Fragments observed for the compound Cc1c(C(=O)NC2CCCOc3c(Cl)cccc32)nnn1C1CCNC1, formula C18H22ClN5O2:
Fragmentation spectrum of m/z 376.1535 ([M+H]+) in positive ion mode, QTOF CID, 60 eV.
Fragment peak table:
+++, > 30 %:
117.070 / 125.016 / 131.050 / 145.065 / 146.073
++, 5–30 %:
68.050 / 70.065 / 91.055 / 93.057 / 96.081 / 108.081 / 110.072 / 115.055 / 116.062 / 123.056 / 123.092 / 127.054 / 141.011
